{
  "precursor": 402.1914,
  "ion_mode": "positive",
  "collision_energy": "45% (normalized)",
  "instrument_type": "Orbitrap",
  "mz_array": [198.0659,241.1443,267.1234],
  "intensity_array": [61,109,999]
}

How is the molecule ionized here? [M+H]+. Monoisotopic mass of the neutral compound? 401.1852. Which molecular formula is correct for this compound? C23H23N5O2. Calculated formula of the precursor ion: C23H24N5O2+. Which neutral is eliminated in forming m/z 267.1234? C8H9NO. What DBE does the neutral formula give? 15. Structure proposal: c1cc(-c2cccc(NC(=O)Nc3cccc(C(C)=O)c3)c2)nnc1N1CCCC1. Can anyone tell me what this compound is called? 3-(3-ACETYLPHENYL)-1-{3-[6-(PYRROLIDIN-1-YL)PYRIDAZIN-3-YL]PHENYL}UREA.
